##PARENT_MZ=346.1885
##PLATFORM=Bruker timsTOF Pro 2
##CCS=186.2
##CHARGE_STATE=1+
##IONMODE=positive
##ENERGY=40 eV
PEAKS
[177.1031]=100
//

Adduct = [M+H]+
Candidate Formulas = C16H31Cl2F2N (+3.1 ppm), C17H23N5O3 (+3.3 ppm), C11H25F2N5O5 (-3.3 ppm), C12H21F2N9O (-7.2 ppm); 37 CHNOPSFCl formulas within 10 ppm
Formula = C17H23N5O3
Fragments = 177.1031 C10H13N2O+
Groups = amide, alcohol, pyrrolidine, pyrazole
Smiles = Cc1noc(C2CC(O)CN2C(=O)c2cc(C3CCCCC3)n[nH]2)n1
Name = (3S,5R)-1-(3-cyclohexyl-1H-pyrazole-5-carbonyl)-5-(3-methyl-1,2,4-oxadiazol-5-yl)pyrrolidin-3-ol
